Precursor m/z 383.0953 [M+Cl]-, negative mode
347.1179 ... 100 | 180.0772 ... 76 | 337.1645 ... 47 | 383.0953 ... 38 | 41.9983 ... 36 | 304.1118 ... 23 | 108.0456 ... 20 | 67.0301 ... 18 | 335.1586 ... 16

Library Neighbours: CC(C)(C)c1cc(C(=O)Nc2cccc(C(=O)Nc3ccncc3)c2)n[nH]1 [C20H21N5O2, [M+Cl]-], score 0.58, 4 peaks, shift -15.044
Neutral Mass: 348.1256
Candidate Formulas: C16H26ClO4P (+0.5 ppm), C16H20N4O3S (+0.8 ppm), C11H24O12 (-2.5 ppm), C17H13FN8 (+3.4 ppm), C10H23Cl2FN6O2 (+4.4 ppm); 44 CHNOPSFCl formulas within 5 ppm
Formula: C16H20N4O3S
Neutral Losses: ClH (hydrogen chloride) to 347.1179
Groups: urea; thiophene; pyrimidine
Smiles: CC(Cc1ccsc1)NC(=O)NCc1cn(C2CC2)c(=O)[nH]c1=O
Instrument: Orbitrap ID-X
Collision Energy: stepped or merged NCE 15/20/60
